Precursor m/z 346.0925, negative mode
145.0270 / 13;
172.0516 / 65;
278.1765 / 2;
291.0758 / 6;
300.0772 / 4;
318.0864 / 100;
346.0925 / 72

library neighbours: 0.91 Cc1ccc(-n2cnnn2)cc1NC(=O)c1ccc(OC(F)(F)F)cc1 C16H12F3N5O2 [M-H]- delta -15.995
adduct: [M-H]-
candidate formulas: C8H14ClF4N9 (+0.3 ppm), C12H24Cl2FN3OS (-1.0 ppm), C16H12F3N5O (+1.1 ppm), C13H13F4N5O2 (-2.2 ppm), C9H23FN5O2PS2 (-4.9 ppm); 83 CHNOPSFCl formulas within 10 ppm
formula: C16H12F3N5O
fragments: 145.0270 C7H4F3-
smiles: Cc1ccc(-n2cnnn2)cc1NC(=O)c1ccc(C(F)(F)F)cc1
instrument: Bruker timsTOF Pro 2
collision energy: 20 eV
ccs: 177.0
